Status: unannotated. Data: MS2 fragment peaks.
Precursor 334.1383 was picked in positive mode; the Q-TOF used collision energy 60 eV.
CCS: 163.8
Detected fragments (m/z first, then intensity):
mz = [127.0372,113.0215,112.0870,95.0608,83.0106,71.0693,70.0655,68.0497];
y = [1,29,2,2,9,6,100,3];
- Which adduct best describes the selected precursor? [M+H]+
- What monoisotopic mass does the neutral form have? 333.1300
- Formula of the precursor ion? C14H19F3N3O3+
- Which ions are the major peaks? 113.0215 C3H4F3O+; 83.0106 C2H2F3+; 70.0655 C4H8N+; 68.0497 C4H6N+
- Calculated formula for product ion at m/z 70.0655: C4H8N+
- Going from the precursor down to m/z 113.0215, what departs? C11H15N3O2
- Diagnostic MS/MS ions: 70.0655 = pyrrolinium (proline/pyrrolidine immonium)
- Composition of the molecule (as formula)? C14H18F3N3O3
- What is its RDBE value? 6
- Groups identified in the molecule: amide, pyrrolidine, trifluoromethyl
- Structural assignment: O=C(CCOCC(F)(F)F)N1CCCC1c1noc(C2CC2)n1
